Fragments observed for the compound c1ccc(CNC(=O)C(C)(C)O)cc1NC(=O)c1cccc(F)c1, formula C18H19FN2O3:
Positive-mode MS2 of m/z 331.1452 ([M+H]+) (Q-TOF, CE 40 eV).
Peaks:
95.0297:3 [C6H4F+]
123.0247:27 [C7H4FO+]
132.0450:100
165.0707:5
180.0814:4
183.0612:3
185.0741:6
200.0878:2 [C13H11FN+]
208.0769:4
210.0719:17 [C14H9FN+]
213.0588:4 [C13H8FNO+]
227.0749:8 [C14H10FNO+]
228.0826:45 [C14H11FNO+]
